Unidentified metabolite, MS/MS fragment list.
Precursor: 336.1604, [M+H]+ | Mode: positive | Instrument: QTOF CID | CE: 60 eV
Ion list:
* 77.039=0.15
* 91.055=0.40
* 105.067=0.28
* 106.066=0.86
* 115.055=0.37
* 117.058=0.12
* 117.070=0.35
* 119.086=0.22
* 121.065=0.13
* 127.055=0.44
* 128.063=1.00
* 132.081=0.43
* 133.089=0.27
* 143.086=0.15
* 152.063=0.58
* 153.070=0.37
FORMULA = C21H21NO3
RDBE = 12
GROUPS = amide; methoxy; benzene ring
SMILES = COCc1ccc(NC(=O)C(C)Oc2cccc3ccccc23)cc1
